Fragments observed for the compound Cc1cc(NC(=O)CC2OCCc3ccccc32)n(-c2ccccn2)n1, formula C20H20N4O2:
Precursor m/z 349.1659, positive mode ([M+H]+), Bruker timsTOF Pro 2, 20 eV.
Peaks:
m/e	RelativeIntensity	label
133.0656	0.38	C9H9O+
175.0987	1.00	C9H11N4+
201.0779	0.11	C10H9N4O+
349.1670	0.33	C20H21N4O2+
CCS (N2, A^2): 178.2
